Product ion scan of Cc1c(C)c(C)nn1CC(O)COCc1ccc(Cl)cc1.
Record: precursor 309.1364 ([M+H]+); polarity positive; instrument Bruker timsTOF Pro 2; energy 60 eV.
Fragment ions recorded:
mz 125.0157 intens 100 (C7H6Cl+)
mz 89.0386 intens 31 (C7H5+)
mz 98.9996 intens 14
mz 90.0460 intens 11 (C7H6+)
mz 123.0921 intens 2 (C7H11N2+)
CCS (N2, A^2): 170.0
